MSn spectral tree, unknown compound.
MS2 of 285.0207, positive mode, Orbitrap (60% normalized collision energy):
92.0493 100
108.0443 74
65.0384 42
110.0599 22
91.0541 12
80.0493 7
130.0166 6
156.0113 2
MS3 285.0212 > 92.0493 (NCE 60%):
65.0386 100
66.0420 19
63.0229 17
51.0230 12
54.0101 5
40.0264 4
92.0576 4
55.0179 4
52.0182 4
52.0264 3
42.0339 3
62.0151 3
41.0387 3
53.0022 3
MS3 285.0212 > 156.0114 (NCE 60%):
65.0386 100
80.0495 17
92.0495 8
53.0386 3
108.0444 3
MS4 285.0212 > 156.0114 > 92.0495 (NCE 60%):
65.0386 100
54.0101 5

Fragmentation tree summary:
C10H10ClN4O2S+ -(C4H4ClN3O2S)-> C6H6N+
C10H10ClN4O2S+ -(C4H4ClN3)-> C6H6NO2S+ -(O2S)-> C6H6N+
1. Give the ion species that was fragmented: [M+H]+
2. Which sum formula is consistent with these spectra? C10H9ClN4O2S
3. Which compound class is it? Benzenesulfonamides
4. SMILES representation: Nc1ccc(S(=O)(=O)Nc2ccc(Cl)nn2)cc1
5. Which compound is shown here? Sulfachloropyridazine
